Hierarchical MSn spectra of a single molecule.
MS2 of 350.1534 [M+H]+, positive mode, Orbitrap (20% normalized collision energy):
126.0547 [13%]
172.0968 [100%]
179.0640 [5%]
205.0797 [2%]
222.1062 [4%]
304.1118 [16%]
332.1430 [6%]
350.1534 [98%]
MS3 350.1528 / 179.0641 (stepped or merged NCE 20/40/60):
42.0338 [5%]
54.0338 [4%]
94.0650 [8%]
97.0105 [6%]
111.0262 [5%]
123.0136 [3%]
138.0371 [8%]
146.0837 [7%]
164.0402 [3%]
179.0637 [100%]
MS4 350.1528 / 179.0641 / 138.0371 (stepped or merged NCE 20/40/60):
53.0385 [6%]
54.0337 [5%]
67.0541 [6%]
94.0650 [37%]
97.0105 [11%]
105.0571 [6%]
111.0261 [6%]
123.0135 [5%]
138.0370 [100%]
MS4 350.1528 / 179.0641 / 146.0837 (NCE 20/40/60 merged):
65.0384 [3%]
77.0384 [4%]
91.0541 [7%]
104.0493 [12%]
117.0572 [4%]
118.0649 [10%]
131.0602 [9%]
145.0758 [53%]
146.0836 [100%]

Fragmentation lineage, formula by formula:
C17H24N3O3S+, minus C8H13NO3 gives C9H11N2S+, minus C2H3N gives C7H8NS+
C17H24N3O3S+, minus C8H13NO3 gives C9H11N2S+, minus HS gives C9H10N2+
Q: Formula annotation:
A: C17H23N3O3S
Q: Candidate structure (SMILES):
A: C(=O)(CCC(=O)OCC)NCCn1nc(C)c(-c2ccsc2)c1C
